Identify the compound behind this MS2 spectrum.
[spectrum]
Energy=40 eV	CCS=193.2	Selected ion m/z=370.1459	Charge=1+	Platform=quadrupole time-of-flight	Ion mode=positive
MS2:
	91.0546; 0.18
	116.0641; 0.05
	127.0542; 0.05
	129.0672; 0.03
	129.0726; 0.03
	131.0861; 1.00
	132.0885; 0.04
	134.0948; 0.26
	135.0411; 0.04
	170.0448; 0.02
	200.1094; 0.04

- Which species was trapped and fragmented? [M+Na]+
- Monoisotopic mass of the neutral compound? 347.1555
- Annotate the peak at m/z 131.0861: C10H11+
- Informative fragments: 91.0546 = benzyl/tropylium
- what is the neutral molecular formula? C19H25NO3S
- Which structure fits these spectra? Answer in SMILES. O=C(CS(=O)(=O)C1CCCc2ccccc21)NC(C1CC1)C1CC1
